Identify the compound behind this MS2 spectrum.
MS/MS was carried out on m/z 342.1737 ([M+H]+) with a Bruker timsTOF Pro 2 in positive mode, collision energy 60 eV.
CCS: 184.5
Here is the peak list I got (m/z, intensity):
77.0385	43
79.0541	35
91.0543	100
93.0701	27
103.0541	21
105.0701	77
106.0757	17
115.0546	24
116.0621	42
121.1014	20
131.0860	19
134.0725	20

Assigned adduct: [M+H]+. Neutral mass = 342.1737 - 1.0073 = 341.1664 Da.
Elemental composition C17H27NO4S (+1.0 ppm, RDBE 5), picked from 36 formulas within 10 ppm.
Which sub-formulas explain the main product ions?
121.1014 C9H13+, loss of C8H15NO4S
116.0621 C9H8+, loss of C8H20NO4S
115.0546 C9H7+, loss of C8H21NO4S
105.0701 C8H9+, loss of C9H19NO4S
103.0541 C8H7+, loss of C9H21NO4S
91.0543 C7H7+, loss of C10H21NO4S; benzyl/tropylium
77.0385 C6H5+, loss of C11H23NO4S; phenyl
The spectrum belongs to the C17H27NO4S compound CCOc1cc(C)c(S(=O)(=O)NCC2CCCO2)cc1C(C)C.
